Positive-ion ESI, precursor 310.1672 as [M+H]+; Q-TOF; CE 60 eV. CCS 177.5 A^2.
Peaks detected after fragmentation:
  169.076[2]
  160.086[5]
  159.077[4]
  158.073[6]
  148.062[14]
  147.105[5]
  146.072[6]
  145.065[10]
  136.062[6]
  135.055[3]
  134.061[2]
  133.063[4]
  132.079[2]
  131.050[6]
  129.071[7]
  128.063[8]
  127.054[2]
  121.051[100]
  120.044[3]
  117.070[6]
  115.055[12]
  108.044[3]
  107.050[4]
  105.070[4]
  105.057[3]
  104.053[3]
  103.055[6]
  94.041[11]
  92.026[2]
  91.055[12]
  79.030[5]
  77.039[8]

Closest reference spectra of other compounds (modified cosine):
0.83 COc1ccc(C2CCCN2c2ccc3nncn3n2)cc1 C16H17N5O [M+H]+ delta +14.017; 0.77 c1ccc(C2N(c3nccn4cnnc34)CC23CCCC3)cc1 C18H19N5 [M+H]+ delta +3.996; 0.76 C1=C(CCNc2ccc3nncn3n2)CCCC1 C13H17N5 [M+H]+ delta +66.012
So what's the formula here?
C17H19N5O
Which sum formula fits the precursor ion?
C17H20N5O+
Diagnostic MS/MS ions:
91.055 = benzyl/tropylium; 77.039 = phenyl
Output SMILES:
COc1cccc(C2CC(C)CN2c2ccc3nncn3n2)c1
